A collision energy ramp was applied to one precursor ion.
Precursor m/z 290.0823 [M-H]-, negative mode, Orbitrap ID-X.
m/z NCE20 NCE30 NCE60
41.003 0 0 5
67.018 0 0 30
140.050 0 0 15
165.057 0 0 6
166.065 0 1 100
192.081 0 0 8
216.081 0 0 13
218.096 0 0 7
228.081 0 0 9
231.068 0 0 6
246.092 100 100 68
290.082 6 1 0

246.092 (C17H12NO-) dominates at low energy and 166.065 (C12H8N-) at high energy.
Q: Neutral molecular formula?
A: C18H13NO3
Q: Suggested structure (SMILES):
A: O=C(O)c1c2c(nc3ccccc13)C(=Cc1ccco1)CC2
